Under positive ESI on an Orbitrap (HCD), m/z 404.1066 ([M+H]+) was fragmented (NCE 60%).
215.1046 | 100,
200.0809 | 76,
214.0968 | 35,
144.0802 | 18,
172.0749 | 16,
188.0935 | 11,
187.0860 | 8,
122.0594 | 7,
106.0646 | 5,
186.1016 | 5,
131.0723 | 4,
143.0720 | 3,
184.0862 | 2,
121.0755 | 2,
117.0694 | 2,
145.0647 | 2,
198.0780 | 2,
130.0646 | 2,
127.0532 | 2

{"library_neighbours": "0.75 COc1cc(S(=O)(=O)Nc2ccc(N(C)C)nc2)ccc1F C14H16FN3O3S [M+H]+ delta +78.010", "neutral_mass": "403.1002", "formula": "C19H18FN3O4S", "smiles": "COc1ccc(-c2ccc(C)c(NS(=O)(=O)c3ccc(OC)c(F)c3)c2)nn1"}
